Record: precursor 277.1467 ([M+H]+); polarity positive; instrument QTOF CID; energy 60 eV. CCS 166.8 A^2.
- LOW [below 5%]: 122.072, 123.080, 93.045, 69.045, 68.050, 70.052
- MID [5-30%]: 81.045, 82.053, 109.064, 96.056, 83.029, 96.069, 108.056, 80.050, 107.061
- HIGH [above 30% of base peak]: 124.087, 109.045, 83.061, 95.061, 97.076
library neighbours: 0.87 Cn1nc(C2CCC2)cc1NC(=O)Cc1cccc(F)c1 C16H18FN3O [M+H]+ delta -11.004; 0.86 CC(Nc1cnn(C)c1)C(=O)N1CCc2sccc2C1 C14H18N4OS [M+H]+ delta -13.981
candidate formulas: C14H17FN4O (+2.8 ppm), C8H19F3N4O3 (-5.4 ppm), C9H17F5N4 (+7.6 ppm); 17 CHNOPSFCl formulas within 10 ppm
formula: C14H17FN4O
smiles: CC(Nc1cnn(C)c1)C(=O)NCc1ccccc1F
